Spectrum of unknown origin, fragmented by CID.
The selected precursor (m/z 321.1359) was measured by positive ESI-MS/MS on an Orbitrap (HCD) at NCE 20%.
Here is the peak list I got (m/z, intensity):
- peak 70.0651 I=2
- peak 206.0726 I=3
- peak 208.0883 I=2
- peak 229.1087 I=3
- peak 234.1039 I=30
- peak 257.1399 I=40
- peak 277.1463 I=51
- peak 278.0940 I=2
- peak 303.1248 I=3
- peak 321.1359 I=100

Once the [M+H]+ adduct is accounted for, M = 321.1359 - 1.0073 = 320.1286 Da.
Mass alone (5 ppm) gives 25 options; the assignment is C15H17FN4O3, error +0.5 ppm, RDBE 9.
Going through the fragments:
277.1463 C14H18FN4O+, loss of carbon dioxide (CO2)
257.1399 C14H17N4O+, loss of CHFO2
234.1039 C12H13FN3O+, loss of C3H5NO2
229.1087 C12H13N4O+, loss of C3H5FO2
Product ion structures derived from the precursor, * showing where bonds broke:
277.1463 *c1cn(CC)c2nc(N3CCNCC3)c(F)cc2c1=O
257.1399 *c1cc2c(=O)c(*)cn(CC)c2nc1N1CCNCC1
The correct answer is enoxacin, C15H17FN4O3, SMILES CCn1cc(C(=O)O)c(=O)c2cc(F)c(N3CCNCC3)nc21.
